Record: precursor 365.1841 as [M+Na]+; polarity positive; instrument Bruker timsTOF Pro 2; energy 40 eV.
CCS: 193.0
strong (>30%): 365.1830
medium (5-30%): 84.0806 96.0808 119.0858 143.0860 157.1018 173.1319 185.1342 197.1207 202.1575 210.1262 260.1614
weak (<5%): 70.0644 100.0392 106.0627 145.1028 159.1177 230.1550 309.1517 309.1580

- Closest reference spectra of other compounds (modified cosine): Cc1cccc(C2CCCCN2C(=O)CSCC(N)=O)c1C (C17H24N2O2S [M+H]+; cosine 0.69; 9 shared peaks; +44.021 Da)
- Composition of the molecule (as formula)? C20H26N2O3
- Main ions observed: 210.1262 C13H17NNa+; 197.1207 C14H15N+; 159.1177 C12H15+; 157.1018 C12H13+; 143.0860 C11H11+; 119.0858 C9H11+; 96.0808 C6H10N+; 84.0806 C5H10N+
- What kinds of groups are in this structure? amide; benzene ring; piperidine
- Propose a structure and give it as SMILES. Cc1cc(COCC(=O)N2CCCCC2c2cccc(C)c2C)no1
